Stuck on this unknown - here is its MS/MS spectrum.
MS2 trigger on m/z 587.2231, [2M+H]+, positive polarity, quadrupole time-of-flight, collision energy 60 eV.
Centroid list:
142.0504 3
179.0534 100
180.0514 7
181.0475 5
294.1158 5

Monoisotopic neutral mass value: 293.1086
Peak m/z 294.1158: C15H20NO3S+
Candidate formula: C15H19NO3S
double_bond_equivalents: 7
Which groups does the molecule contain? carboxylic acid; amide; pyrrolidine; thiophene
What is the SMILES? CC1CCc2sc(C(=O)N3CCC(C(=O)O)C3)cc2C1
